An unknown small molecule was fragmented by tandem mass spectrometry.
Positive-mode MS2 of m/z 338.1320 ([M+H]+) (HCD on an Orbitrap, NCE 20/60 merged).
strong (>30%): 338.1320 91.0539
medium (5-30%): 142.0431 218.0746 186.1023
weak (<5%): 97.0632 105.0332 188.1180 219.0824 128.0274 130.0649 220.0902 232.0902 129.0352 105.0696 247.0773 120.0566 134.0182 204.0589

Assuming [M+H]+, subtracting the adduct gives 338.1320 - 1.0073 = 337.1247 Da for the neutral.
formula_candidates=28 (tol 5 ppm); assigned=C19H19N3OS; error=-0.5 ppm; rdbe=12
Fragment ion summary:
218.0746 C11H12N3S+, loss of C8H8O
186.1023 C11H12N3+, loss of C8H8OS
142.0431 C5H8N3S+, loss of C14H12O
97.0632 C4H7N3+, loss of C15H13OS
91.0539 C7H7+, loss of C12H13N3OS; benzyl/tropylium
The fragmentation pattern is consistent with Cn1c(CCc2ccccc2)nnc1SCC(=O)c1ccccc1, formula C19H19N3OS.
